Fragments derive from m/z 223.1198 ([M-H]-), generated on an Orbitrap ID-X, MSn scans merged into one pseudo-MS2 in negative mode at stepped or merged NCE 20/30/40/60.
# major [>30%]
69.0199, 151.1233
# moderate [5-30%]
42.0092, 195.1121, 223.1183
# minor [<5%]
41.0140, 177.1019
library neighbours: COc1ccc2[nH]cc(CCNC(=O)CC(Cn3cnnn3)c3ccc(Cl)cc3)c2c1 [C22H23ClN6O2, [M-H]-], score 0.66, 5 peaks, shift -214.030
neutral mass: 224.1273
candidate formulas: C10H16N4O2 (-1.1 ppm), C5H17ClN8 (+2.7 ppm), C9H20O6 (+4.9 ppm)
formula: C10H16N4O2
class: Tetrazoles
smiles: O=C(O)CC1(Cn2cnnn2)CCCCC1
name: [1-(1H-tetrazol-1-ylmethyl)cyclohexyl]acetic acid
